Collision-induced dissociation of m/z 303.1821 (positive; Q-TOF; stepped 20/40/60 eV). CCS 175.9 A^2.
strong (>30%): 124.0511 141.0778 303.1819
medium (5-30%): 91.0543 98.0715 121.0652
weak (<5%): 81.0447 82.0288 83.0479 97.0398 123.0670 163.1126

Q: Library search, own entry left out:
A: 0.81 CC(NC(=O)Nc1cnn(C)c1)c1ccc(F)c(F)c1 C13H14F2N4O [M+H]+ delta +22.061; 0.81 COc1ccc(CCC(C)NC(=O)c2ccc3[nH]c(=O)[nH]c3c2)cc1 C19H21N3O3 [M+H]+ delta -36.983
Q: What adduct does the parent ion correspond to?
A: [M+H]+
Q: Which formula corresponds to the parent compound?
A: C16H22N4O2
Q: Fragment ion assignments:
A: 141.0778 C5H9N4O+; 124.0511 C5H6N3O+; 98.0715 C4H8N3+
Q: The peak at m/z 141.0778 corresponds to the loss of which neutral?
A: C11H14O
Q: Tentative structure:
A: COc1cccc(CC(C)(C)NC(=O)c2cnn(C)c2N)c1
